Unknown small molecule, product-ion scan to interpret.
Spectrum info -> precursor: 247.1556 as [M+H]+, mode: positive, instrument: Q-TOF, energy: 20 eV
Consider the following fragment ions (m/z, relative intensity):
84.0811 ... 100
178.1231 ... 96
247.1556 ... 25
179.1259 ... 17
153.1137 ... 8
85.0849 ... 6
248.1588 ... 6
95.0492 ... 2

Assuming [M+H]+, what neutral mass results? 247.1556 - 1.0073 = 246.1483 Da.
Candidate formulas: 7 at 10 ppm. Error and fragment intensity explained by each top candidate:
C13H18N4O +1.1 ppm, 88%
C10H19FN4O2 -3.6 ppm, 88%
C11H23N2O2P -5.7 ppm, 47%
Rather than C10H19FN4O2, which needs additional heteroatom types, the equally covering C13H18N4O is selected (+1.1 ppm, RDBE 7).
Fragment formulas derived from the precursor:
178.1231 C11H16NO+, loss of C2H3N3
153.1137 C7H13N4+, loss of C6H6O
84.0811 C5H10N+, loss of C8H9N3O; tetrahydropyridinium (piperidine type)
Compound: 1-(cyclopent-3-ene-1-carbonyl)-3-(1H-1,2,4-triazol-1-yl)piperidine. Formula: C13H18N4O. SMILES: O=C(C1CC=CC1)N1CCCC(n2cncn2)C1.
